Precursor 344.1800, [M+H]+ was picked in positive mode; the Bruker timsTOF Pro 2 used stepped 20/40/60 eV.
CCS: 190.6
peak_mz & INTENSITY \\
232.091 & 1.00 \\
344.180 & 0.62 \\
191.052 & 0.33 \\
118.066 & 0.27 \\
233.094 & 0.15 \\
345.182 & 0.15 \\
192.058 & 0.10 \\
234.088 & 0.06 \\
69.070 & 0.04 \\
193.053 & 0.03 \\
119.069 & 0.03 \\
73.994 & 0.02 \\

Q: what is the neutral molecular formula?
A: C19H25N3OS
Q: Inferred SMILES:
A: C(=C)Cn1c(SC2CC(C)OC(C)C2)nnc1-c1cccc(C)c1
